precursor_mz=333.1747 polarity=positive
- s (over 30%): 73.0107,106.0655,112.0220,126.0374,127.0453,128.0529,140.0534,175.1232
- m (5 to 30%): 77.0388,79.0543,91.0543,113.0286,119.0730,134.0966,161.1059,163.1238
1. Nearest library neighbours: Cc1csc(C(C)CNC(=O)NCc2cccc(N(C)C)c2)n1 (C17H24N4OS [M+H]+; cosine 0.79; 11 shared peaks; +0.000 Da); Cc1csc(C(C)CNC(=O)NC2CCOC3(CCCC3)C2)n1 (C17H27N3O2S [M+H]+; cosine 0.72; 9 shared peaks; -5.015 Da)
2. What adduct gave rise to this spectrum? [M+H]+
3. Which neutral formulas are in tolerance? C9H26ClFN8S (+0.2 ppm), C17H24N4OS (+1.0 ppm), C19H25ClN2O (+5.7 ppm), C13H24N4O6 (-6.5 ppm), C17H21FN4O2 (+7.7 ppm); 37 CHNOPSFCl formulas within 10 ppm
4. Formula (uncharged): C17H24N4OS
5. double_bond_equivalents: 8
6. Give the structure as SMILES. Cc1cnc(C(C)CNC(=O)NCc2cccc(N(C)C)c2)s1
7. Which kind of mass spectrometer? Bruker timsTOF Pro 2
8. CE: 60 eV
9. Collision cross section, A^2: 179.4
